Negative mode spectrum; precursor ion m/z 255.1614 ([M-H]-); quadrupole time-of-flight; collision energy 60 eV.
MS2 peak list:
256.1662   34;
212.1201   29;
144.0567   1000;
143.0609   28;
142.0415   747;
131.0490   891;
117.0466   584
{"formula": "C15H20N4", "smiles": "c1ccc2[nH]c(N3CCCC4(CCNC4)C3)nc2c1"}
